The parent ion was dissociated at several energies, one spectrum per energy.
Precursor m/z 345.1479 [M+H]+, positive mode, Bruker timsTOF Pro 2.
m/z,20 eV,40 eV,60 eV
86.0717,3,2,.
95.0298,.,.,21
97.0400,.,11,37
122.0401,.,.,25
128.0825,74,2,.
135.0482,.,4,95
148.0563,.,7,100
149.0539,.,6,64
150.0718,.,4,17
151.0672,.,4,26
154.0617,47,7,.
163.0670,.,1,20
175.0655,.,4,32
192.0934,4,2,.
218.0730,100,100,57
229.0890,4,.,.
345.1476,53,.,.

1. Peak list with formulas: 218.0730 C11H9FN3O+, 175.0655 C10H8FN2+, 163.0670 C9H8FN2+, 154.0617 C6H8N3O2+, 128.0825 C5H10N3O+, 97.0400 C4H5N2O+, 95.0298 C6H4F+
2. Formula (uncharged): C16H17FN6O2
3. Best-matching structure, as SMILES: Cc1nc(CN(C)C(=O)Nc2cc(C)n(-c3cccc(F)c3)n2)no1
4. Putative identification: 1-[1-(3-fluorophenyl)-5-methyl-1H-pyrazol-3-yl]-3-methyl-3-[(5-methyl-1,2,4-oxadiazol-3-yl)methyl]urea
